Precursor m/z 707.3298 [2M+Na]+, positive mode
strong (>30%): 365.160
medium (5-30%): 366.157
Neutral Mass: 342.1692
Formula: C18H22N4O3
Groups: amide; benzene ring
Smiles: CC(C)(C)c1nc(-c2ccc(NC(=O)CNC(=O)C3CC3)cc2)no1
Instrument: Bruker timsTOF Pro 2
Collision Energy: 60 eV
Ccs: 277.5
